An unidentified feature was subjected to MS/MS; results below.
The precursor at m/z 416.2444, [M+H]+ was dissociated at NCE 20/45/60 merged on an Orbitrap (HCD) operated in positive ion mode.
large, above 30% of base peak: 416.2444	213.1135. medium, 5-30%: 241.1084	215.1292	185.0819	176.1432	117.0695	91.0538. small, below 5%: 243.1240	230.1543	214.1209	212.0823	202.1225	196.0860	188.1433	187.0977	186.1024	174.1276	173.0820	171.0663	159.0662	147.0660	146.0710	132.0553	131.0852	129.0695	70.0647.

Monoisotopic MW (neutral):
415.2372
Formula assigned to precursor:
C25H30N5O+
Assigned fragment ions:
241.1084 C13H13N4O+; 213.1135 C12H13N4+; 176.1432 C12H18N+; 117.0695 C9H9+; 91.0538 C7H7+
Give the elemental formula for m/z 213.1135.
C12H13N4+
Precursor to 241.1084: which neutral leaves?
C12H17N
Which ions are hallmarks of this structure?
91.0538 = benzyl/tropylium
Neutral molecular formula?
C25H29N5O
Sum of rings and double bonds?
14
Predicted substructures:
amide, aniline nitrogen, benzene ring, pyridine, piperidine
Canonical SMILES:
n1ccnc2ncc(N3CCCC(C(=O)N4CCC(Cc5ccccc5)CC4)C3)cc12
Record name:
3-(4-BENZYLPIPERIDINE-1-CARBONYL)-1-{PYRIDO[2,3-B]PYRAZIN-7-YL}PIPERIDINE
